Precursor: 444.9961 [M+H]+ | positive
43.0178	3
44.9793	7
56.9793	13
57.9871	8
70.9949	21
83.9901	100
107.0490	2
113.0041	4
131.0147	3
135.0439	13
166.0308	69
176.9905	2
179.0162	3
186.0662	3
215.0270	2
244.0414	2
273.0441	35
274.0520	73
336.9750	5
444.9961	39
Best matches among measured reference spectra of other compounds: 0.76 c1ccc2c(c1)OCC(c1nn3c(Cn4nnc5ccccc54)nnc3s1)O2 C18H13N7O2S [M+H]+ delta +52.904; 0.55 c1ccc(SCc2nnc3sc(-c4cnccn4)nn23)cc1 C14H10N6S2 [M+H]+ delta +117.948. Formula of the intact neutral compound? C18H13BrN4O3S. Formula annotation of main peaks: 273.0441 C12H9N4O2S+, 166.0308 C6H6N4S+, 135.0439 C8H7O2+. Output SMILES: Brc1ccc(OCc2nnc3sc(C4COc5ccccc5O4)nn23)cc1. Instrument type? Orbitrap ID-X, MSn scans merged into one pseudo-MS2. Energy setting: stepped or merged NCE 20/30/40/60.
